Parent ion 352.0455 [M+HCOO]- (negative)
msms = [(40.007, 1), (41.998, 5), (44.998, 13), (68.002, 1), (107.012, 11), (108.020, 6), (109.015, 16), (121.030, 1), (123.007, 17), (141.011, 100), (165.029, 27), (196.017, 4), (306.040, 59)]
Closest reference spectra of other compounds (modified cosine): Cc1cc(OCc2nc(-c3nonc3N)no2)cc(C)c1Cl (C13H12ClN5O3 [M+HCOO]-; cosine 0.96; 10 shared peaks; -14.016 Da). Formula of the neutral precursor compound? C12H10ClN5O3. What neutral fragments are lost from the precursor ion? CH2O2 (formic acid from the adduct) to 306.040. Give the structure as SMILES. Cc1cc(Cl)ccc1OCc1nc(-c2nonc2N)no1. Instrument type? Orbitrap ID-X, MSn scans merged into one pseudo-MS2. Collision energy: NCE 15/20/40/60 merged.
